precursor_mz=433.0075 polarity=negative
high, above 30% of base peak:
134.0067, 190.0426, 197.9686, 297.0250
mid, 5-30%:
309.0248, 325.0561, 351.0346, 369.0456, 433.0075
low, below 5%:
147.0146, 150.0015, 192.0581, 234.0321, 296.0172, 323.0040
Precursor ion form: [M-H]-. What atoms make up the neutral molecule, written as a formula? C19H15ClN2O4S2. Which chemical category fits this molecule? Organoheterocyclic compounds / Benzothiazoles. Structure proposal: O=C(O)CCCc1cc2cc(Cl)ccc2n1S(=O)(=O)c1ccc2ncsc2c1. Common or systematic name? Lanifibranor. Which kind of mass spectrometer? Orbitrap ID-X. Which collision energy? NCE 20/30/60 merged.
